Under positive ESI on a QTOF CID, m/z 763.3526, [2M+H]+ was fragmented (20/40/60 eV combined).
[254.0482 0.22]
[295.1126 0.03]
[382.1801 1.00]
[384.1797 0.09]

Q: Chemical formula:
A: C18H27N3O4S
Q: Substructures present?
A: amide, primary amine, sulfonamide, benzene ring, piperidine, morpholine
Q: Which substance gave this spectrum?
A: 2-{1-[2-(morpholine-4-carbonyl)benzenesulfonyl]piperidin-2-yl}ethan-1-amine
Q: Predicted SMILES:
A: NCCC1CCCCN1S(=O)(=O)c1ccccc1C(=O)N1CCOCC1
